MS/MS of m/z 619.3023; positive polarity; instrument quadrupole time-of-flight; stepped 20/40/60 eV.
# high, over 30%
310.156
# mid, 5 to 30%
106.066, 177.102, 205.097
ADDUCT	[2M+H]+
NEUTRAL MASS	309.1477
FORMULA	C18H19N3O2
PRECURSOR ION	C36H39N6O4+
FRAGMENTS	310.156 C18H20N3O2+, 205.097 C11H13N2O2+, 106.066 C7H8N+
SMILES	Cc1ccc(CNC(=O)C2CC(=O)N(c3ccccc3)C2)cn1
